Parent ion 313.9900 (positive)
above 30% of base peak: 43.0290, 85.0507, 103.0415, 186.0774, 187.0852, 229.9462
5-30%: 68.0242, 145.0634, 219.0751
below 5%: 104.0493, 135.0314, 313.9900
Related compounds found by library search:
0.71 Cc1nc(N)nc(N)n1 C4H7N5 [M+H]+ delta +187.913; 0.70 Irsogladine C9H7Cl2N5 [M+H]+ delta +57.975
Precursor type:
[M+H]+
What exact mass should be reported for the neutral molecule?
312.9824
Which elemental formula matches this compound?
C9H8IN5
Assign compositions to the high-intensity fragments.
187.0852 C9H9N5+, 186.0774 C9H8N5+
SMILES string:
Nc1nc(N)nc(-c2ccc(I)cc2)n1
Which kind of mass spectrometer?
Orbitrap ID-X
Energy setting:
NCE 60%
